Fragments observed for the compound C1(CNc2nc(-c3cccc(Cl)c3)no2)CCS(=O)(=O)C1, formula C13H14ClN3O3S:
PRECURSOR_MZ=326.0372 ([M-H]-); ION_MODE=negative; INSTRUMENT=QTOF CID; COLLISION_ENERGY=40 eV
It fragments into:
mz, RA %, Annotation
63.9628, 33, O2S-
78.9864, 42, CH3O2S-
109.0778, 24, 
115.0300, 67, C7H3N2-
151.0059, 22, C7H4ClN2-
194.0121, 66, C8H5ClN3O-
206.0128, 100, C9H5ClN3O-
262.0743, 15, C13H13ClN3O-
Ion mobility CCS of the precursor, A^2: 177.8
